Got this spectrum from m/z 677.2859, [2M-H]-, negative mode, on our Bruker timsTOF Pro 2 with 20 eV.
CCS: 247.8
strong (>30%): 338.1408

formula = C20H21NO4
